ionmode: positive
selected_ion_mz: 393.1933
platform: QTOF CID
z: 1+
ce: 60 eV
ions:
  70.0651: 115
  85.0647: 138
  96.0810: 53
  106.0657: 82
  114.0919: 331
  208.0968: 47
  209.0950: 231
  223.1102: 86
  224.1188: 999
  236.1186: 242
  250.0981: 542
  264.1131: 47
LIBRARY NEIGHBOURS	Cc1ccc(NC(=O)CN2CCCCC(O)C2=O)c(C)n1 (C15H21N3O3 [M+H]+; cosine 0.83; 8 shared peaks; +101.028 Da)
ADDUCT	[M+H]+
NEUTRAL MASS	392.1848
FORMULA	C22H24N4O3
FRAGMENTS	250.0981 C15H12N3O+; 236.1186 C15H14N3+; 224.1188 C14H14N3+; 114.0919 C6H12NO+; 85.0647 C5H9O+
GROUPS	amide, lactam, alcohol, benzene ring, imidazole
SMILES	c1(NC(=O)CN2CCCCC(O)C2=O)ccc(-c2nc3ccccc3n2C)cc1
